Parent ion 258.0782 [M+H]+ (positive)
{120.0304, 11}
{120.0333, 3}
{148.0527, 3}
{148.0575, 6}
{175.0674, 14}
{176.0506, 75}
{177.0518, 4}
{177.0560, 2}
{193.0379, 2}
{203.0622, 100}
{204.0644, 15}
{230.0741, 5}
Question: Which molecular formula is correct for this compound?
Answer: C12H8FN5O
Question: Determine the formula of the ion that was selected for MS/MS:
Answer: C12H9FN5O+
Question: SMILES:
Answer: O=C(Nc1ccccc1F)c1ccc2nnnn2c1
Question: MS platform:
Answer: Bruker timsTOF Pro 2
Question: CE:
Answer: 20 eV
Question: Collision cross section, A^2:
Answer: 159.2
